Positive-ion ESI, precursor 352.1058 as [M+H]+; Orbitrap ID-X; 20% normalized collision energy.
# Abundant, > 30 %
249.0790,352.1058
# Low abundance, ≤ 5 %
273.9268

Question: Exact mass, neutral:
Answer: 351.0986
Question: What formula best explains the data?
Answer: C16H18ClN3O4
Question: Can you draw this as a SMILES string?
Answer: O=C(O)CNC(=O)CN1CCC(c2nc3cc(Cl)ccc3o2)CC1
